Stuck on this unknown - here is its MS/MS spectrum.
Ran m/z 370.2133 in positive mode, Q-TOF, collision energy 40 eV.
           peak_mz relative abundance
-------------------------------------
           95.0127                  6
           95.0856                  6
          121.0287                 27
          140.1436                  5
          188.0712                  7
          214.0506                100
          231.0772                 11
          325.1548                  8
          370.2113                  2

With [M+H]+ as the ion type, we get M = 370.2133 - 1.0073 = 369.2060.
How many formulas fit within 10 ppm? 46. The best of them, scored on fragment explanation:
C14H27N9OS +0.3 ppm, 100%
C21H27N3O3 +2.1 ppm, 100%
C16H28ClN7O +4.4 ppm, 100%
C15H28N7O2P +4.9 ppm, 100%
Rather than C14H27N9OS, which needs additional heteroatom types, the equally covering C21H27N3O3 is selected (+2.1 ppm, RDBE 10).
Subformula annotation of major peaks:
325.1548 C19H21N2O3+, loss of dimethylamine or ethylamine (C2H7N)
231.0772 C12H11N2O3+, loss of C9H17N
214.0506 C12H8NO3+, loss of C9H20N2
188.0712 C11H10NO2+, loss of C10H18N2O
140.1436 C9H18N+, loss of C12H10N2O3
95.0856 C7H11+, loss of C14H17N3O3
95.0127 C5H3O2+, loss of C16H25N3O
Suggested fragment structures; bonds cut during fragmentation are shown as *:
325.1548 *CC1(CNC(=O)c2ccc(NC(=O)c3ccco3)cc2)CCCC1
231.0772 *NC(=O)c1ccc(NC(=O)c2ccco2)cc1
214.0506 *C(=O)c1ccc(NC(=O)c2ccco2)cc1
188.0712 *c1ccc(NC(=O)c2ccco2)cc1
The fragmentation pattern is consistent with c1coc(C(=O)Nc2ccc(C(=O)NCC3(CN(C)C)CCCC3)cc2)c1, formula C21H27N3O3.
